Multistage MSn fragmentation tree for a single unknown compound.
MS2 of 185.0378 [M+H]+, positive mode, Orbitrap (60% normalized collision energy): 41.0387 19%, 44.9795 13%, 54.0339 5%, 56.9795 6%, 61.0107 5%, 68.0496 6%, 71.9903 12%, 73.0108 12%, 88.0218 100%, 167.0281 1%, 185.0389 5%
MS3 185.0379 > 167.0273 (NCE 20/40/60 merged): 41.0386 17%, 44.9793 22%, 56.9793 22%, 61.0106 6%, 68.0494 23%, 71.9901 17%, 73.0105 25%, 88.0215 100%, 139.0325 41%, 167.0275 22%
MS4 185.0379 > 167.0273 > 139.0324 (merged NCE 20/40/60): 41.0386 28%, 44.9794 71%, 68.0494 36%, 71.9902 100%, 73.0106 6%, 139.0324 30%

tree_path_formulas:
C7H9N2O2S+ -(H2O)-> C7H7N2OS+ -(CO)-> C6H7N2S+
FORMULA	C7H8N2O2S
NAME	2-(cyclopropylamino)-1,3-thiazole-4-carboxylic acid
SMILES	O=C(O)c1csc(NC2CC2)n1
